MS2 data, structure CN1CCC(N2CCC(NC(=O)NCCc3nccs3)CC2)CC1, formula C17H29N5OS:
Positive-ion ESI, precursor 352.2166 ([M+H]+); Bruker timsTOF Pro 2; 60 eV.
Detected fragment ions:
70.0661 252 C4H8N+
83.0744 72 C5H9N+
96.0818 91 C6H10N+
98.0973 999 C6H12N+
100.0221 198 C4H6NS+
112.0222 183 C5H6NS+
